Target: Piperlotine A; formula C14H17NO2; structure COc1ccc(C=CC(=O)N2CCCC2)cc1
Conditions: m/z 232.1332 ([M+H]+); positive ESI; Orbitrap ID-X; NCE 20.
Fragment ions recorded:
232.1336, 100 = C14H18NO2+ | 161.0959, 2 | 161.0598, 51 = C10H9O2+ | 98.0600, 7 = C5H8NO+
